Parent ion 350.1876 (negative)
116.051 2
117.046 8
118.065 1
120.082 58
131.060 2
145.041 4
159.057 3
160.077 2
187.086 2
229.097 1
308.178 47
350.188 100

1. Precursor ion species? [M-H]-
2. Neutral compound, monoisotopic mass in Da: 351.1947
3. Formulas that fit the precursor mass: C21H25N3O2 (+0.6 ppm), C13H29N5O4S (+2.4 ppm), C10H25N9O5 (-8.5 ppm), C9H22F5N9 (+8.7 ppm), C18H29N3O2S (-9.0 ppm); 31 CHNOPSFCl formulas within 10 ppm
4. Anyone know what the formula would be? C21H25N3O2
5. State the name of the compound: 2-(5-acetyl-2,3,4,5-tetrahydro-1H-1,5-benzodiazepin-1-yl)-N-(3,4-dimethylphenyl)acetamide
6. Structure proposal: Cc1ccc(NC(=O)CN2CCCN(C(C)=O)c3ccccc32)cc1C
7. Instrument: Bruker timsTOF Pro 2
8. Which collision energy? 20/40/60 eV combined
9. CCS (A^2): 195.3
